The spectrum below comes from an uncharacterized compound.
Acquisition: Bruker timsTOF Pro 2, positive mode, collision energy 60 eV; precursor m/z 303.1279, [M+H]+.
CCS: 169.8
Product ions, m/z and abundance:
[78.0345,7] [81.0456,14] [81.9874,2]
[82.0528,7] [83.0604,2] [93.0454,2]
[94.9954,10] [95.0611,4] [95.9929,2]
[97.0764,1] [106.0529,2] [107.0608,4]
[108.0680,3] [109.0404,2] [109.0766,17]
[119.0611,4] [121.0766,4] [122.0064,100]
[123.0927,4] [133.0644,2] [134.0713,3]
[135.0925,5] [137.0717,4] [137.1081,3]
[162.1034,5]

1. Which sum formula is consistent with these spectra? C15H18N4OS
2. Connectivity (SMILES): CCn1ccnc1C1OCCC1NCc1cc(C#N)cs1
